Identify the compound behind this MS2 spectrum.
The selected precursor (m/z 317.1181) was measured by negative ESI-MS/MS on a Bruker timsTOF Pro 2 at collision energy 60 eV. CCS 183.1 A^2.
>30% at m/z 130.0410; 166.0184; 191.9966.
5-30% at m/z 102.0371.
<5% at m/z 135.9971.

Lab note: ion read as [M-H]-, so M = 317.1181 + 1.0073 = 318.1254 Da.
Taking C16H19ClN4O from the 55 candidates at 10 ppm (+2.0 ppm error, RDBE 9).
Annotated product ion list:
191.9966 C8H3ClN3O-, loss of C8H15N
166.0184 C7H5ClN3-, loss of C9H13NO
130.0410 C7H4N3-, loss of C9H14ClNO
102.0371 C7H4N-, loss of C9H14ClN3O
Parts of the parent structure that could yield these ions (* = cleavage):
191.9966 *C(=O)Nc1n[nH]c2c(Cl)cccc12
166.0184 *Nc1n[nH]c2c(Cl)cccc12
130.0410 *Nc1n[nH]c2c(*)cccc12
The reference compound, O=C(Nc1n[nH]c2c(Cl)cccc12)C1CC1C1CCNCC1, has the formula C16H19ClN4O.
